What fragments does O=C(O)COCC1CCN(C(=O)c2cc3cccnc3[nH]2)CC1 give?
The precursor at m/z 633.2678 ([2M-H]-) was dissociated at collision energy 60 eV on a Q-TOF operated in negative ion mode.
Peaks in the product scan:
abundant (>30%): m/z 316.130
less abundant (5-30%): m/z 75.009; 117.046; 240.114; 258.124; 272.140
low abundance (<5%): m/z 160.052; 270.125
